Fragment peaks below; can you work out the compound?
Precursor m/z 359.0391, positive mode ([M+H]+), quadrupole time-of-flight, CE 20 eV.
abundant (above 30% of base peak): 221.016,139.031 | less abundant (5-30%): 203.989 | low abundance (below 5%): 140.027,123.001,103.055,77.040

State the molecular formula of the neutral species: C15H16Cl2N2O2S. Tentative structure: c1c(Cl)cccc1C(C)NCc1ccc(S(N)(=O)=O)c(Cl)c1.
